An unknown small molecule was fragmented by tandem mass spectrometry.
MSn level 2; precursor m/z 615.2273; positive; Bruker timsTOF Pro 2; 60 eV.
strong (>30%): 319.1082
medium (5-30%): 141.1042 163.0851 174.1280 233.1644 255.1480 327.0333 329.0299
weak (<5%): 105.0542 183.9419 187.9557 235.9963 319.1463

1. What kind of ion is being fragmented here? [2M+Na]+
2. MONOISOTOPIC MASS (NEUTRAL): 296.1195
3. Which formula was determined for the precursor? C28H40N4NaO6S2+
4. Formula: C14H20N2O3S
5. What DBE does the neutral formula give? 6
6. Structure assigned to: N-(1-phenylmethanesulfonylpiperidin-3-yl)acetamide
7. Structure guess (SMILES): CC(=O)NC1CCCN(S(=O)(=O)Cc2ccccc2)C1
